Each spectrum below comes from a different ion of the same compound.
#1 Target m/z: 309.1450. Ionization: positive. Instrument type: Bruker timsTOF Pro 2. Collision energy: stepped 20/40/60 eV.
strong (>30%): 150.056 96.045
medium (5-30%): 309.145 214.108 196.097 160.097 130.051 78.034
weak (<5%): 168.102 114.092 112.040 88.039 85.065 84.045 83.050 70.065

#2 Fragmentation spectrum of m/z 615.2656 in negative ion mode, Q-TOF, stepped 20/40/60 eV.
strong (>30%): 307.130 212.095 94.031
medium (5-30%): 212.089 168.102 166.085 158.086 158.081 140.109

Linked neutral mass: 308.1377 from 309.1450 as [M+H]+, 308.1364 from 615.2656 as [2M-H]-
{"formula": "C15H20N2O5", "fragments": "from the [M+H]+ precursor, 214.108 C10H16NO4+, 150.056 C8H8NO2+, 130.051 C5H8NO3+, 96.045 C5H6NO+, 78.034 C5H4N+", "smiles": "O=C(O)CN(C(=O)CCn1ccccc1=O)C1CCOCC1"}
